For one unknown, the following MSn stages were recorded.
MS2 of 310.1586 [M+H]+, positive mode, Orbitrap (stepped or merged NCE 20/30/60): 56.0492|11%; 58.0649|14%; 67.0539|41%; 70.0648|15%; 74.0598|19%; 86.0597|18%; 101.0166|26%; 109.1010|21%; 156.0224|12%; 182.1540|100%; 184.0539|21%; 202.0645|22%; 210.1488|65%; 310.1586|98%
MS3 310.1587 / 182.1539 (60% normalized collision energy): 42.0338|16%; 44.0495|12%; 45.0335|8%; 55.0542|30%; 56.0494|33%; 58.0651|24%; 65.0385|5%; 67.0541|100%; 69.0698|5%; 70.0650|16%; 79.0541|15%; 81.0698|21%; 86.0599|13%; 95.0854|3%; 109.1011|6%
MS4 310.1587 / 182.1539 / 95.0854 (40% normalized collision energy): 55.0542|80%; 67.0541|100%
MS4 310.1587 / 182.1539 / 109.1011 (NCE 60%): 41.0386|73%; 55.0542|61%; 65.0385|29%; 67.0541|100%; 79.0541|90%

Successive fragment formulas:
C15H24N3O2S+, minus C4H4N2OS gives C11H20NO+, minus C4H9NO gives C7H11+
C15H24N3O2S+, minus C4H4N2OS gives C11H20NO+, minus C3H7NO gives C8H13+
Formula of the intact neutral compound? C15H23N3O2S. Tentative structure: O=C(CN1CCOC2(CCCCCC2)C1)Nc1nccs1.
